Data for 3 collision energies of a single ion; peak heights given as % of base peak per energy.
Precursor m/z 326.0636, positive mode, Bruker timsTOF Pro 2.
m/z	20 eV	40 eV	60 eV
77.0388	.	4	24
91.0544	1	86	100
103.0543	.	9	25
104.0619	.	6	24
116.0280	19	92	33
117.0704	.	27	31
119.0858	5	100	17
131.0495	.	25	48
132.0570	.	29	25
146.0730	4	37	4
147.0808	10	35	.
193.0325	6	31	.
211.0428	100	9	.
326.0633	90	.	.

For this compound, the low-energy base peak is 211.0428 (C10H11O3S+) and the high-energy base peak is 91.0544 (C7H7+).
What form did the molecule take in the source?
[M+H]+
Can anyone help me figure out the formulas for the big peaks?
211.0428 C10H11O3S+, 193.0325 C10H9O2S+, 147.0808 C10H11O+, 131.0495 C9H7O+, 119.0858 C9H11+, 117.0704 C9H9+, 116.0280 C3H6N3S+, 104.0619 C8H8+
Which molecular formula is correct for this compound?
C13H15N3O3S2
Annotated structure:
Cc1nnc(NS(=O)(=O)c2cccc3c2OC(C)(C)C3)s1
